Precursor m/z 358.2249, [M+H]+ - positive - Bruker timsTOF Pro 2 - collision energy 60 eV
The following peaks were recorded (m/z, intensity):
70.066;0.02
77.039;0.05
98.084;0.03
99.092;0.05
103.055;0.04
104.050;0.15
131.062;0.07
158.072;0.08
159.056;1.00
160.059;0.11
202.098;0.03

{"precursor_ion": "C19H28N5O2+", "fragments": "159.056 C9H7N2O+; 158.072 C9H8N3+; 131.062 C8H7N2+; 99.092 C5H11N2+; 98.084 C5H10N2+; 77.039 C6H5+", "formula": "C19H27N5O2", "smiles": "CCN(CC)C(=O)CN1CCN(C(=O)c2n[nH]c3ccc(C)cc23)CC1"}
